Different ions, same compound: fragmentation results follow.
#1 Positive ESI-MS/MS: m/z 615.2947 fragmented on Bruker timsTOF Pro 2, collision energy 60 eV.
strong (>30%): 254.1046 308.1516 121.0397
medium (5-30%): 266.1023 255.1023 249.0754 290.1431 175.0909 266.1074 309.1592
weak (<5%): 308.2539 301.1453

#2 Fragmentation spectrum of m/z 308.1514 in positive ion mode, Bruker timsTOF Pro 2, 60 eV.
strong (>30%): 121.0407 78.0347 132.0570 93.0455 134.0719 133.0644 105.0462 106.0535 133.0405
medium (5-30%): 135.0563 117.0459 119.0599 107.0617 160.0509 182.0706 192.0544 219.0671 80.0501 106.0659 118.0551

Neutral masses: 307.1437 from 615.2947 as [2M+H]+, 307.1441 from 308.1514 as [M+H]+.
- Formula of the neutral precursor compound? C17H17N5O
- Fragmentation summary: from the [M+H]+ precursor, 134.0719 C7H8N3+, 132.0570 C7H6N3+, 121.0407 C6H5N2O+, 93.0455 C5H5N2+, 78.0347 C5H4N+
- Structure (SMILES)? O=C(Nc1ccc2nc[nH]c2c1)c1ccc(NCC2CC2)nc1
